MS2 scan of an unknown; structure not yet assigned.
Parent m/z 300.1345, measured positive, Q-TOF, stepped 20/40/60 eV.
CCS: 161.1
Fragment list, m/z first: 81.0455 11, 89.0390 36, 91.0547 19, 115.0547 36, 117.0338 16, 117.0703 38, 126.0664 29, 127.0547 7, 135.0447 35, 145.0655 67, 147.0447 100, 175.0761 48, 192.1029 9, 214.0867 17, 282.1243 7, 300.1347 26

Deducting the [M+H]+ adduct from the precursor gives 300.1345 - 1.0073 = 299.1272 Da.
Q: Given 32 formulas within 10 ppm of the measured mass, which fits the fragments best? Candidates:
C16H17N3O3 +0.8 ppm, 100%
C13H18FN3O4 -3.0 ppm, 95%
C11H18ClN7O +3.6 ppm, 99%
C10H18N7O2P +4.2 ppm, 100%
C9H14FN9O2 +5.9 ppm, 100%
Tied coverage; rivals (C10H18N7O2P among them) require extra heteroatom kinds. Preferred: C16H17N3O3, +0.8 ppm, RDBE 10.
Interpreting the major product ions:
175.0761 C11H11O2+, loss of C5H7N3O
147.0447 C9H7O2+, loss of C7H11N3O
145.0655 C10H9O+, loss of C6H9N3O2
135.0447 C8H7O2+, loss of C8H11N3O
117.0703 C9H9+, loss of C7H9N3O3
115.0547 C9H7+, loss of C7H11N3O3
89.0390 C7H5+, loss of C9H13N3O3
Suggested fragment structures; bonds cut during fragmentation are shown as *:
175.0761 *CC1(c2ccc3c(c2)OCO3)CC1
Output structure O=C(Cn1cccn1)NCC1(c2ccc3c(c2)OCO3)CC1, formula C16H17N3O3.
